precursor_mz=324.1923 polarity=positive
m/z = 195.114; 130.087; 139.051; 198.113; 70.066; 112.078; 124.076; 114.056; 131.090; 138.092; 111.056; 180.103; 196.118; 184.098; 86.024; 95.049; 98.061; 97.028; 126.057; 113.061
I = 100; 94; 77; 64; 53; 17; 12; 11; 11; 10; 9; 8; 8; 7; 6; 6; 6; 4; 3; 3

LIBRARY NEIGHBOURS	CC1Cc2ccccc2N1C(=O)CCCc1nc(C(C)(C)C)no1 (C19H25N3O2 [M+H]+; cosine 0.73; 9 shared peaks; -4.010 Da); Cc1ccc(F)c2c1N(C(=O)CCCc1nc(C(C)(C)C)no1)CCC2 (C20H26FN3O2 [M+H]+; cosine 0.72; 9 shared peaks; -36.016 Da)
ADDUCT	[M+H]+
NEUTRAL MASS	323.1845
FORMULA	C16H25N3O4
SMILES	CC(C)(C)c1noc(CCCC(=O)N2CCCC2CC(=O)O)n1
INSTRUMENT	Bruker timsTOF Pro 2
COLLISION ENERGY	40 eV
CCS	176.2
